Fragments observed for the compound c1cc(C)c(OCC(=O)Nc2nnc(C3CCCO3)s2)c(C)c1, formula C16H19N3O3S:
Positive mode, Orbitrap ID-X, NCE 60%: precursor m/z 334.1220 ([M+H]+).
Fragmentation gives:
big peaks: 171.0461 [C6H9N3OS+] / 135.0803 [C9H11O+] / 114.0119 [C3H4N3S+] / 105.0697 [C8H9+] / 71.0490 [C4H7O+] / 43.0290. mid-size peaks: 116.0289 / 88.0339.
